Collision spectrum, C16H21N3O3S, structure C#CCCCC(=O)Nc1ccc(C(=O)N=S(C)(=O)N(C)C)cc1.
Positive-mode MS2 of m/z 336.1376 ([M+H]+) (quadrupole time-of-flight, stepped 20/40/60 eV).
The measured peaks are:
small | 121.029, 119.061
medium | 336.139 [C16H22N3O3S+], 92.050 [C6H6N+], 213.103
large | 214.087 [C13H12NO2+], 120.045 [C7H6NO+]
